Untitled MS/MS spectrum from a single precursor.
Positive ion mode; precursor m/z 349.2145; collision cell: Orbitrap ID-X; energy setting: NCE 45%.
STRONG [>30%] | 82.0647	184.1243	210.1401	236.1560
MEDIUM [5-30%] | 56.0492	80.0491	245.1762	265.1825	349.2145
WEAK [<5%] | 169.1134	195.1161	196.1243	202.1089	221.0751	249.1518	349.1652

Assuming [M+H]+, what neutral mass results? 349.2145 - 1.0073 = 348.2072 Da.
Formula: C17H25FN6O, -0.5 ppm, RDBE 8 (one of 16 candidates at 5 ppm).
Product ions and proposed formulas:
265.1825 C14H22FN4+, loss of C3H4N2O
245.1762 C14H21N4+, loss of C3H5FN2O
236.1560 C13H19FN3+, loss of C4H7N3O
210.1401 C11H17FN3+, loss of C6H9N3O
184.1243 C9H15FN3+, loss of C8H11N3O
82.0647 C5H8N+, loss of C12H18FN5O
56.0492 C3H6N+, loss of C14H20FN5O
Cleaved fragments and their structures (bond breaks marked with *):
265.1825 *CN1CCN(c2nc(C(C)(C)C)nc(C)c2F)CC1
245.1762 *CN1CCN(c2nc(C(C)(C)C)nc(C)c2*)CC1
236.1560 *CCN(CC*)c1nc(C(C)(C)C)nc(C)c1F
184.1243 *N(*)c1nc(C(C)(C)C)nc(C)c1F
Answer: C17H25FN6O, Cc1nc(CN2CCN(c3nc(C(C)(C)C)nc(C)c3F)CC2)no1
